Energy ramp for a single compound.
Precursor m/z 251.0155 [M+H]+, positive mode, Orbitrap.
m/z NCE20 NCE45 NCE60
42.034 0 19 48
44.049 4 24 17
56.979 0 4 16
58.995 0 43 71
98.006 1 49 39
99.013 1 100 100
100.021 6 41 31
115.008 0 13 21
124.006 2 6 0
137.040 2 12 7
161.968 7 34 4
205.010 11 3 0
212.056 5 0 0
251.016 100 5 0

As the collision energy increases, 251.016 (C7H11N2O4S2+) gives way to 99.013 (C4H5NS+) as the dominant ion.
fragments	205.010 C6H9N2O2S2+, 161.968 C4H4NO2S2+, 100.021 C4H6NS+, 99.013 C4H5NS+, 98.006 C4H4NS+, 44.049 C2H6N+, 42.034 C2H4N+
formula	C7H10N2O4S2
smiles	Cc1ncc(S(=O)(=O)N(C)CC(=O)O)s1
